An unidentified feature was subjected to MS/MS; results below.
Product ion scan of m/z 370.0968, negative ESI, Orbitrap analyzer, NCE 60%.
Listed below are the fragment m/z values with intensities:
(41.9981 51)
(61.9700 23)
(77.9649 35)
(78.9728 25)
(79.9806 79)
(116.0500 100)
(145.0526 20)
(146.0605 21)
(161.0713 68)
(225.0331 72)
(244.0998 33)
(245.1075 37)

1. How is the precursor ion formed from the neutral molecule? [M-H]-
2. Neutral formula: C17H17N5O3S
3. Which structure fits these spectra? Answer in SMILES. Cc1cc(S(N)(=O)=O)cc(NC(=O)c2cccc(-n3ccnn3)c2)c1C
